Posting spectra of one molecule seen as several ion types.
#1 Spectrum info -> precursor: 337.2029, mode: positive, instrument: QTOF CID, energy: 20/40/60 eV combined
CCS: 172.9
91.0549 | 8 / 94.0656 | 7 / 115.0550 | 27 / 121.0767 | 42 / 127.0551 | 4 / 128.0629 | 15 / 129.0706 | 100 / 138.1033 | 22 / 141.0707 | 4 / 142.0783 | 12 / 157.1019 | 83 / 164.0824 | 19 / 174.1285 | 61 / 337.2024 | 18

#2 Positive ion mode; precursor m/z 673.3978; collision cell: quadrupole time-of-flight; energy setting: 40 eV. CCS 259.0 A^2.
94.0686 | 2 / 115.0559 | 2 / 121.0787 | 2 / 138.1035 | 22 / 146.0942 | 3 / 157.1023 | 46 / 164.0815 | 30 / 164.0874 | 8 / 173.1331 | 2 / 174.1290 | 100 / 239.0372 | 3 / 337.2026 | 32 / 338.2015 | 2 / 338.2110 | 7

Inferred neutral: 336.1956 from 337.2029 as [M+H]+, 336.1953 from 673.3978 as [2M+H]+
Top-ranked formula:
C20H24N4O
What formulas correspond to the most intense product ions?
from the [M+H]+ precursor, 174.1285 C12H16N+; 157.1019 C12H13+; 129.0706 C10H9+; 121.0767 C7H9N2+; 115.0550 C9H7+
Structure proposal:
C1C(CNC(=O)NC2CCc3[nH]ncc3C2)C12CCc1ccccc12
